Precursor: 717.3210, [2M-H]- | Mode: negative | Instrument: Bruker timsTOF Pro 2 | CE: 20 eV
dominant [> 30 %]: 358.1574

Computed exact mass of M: 359.1645. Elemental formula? C19H22FN3O3. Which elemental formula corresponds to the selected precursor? C38H43F2N6O6-. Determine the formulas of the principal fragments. 358.1574 C19H21FN3O3-.
